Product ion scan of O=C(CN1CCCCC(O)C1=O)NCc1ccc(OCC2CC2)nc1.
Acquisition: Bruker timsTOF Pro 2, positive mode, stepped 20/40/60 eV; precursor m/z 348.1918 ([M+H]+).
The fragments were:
80.050   3.6, 85.066   4.7
108.045   32.4, 114.092   45.6
142.087   48.2, 162.092   32.5
170.082   100.0, 187.108   11.6
224.129   4.6, 241.156   2.3
294.146   53.2, 348.193   21.2
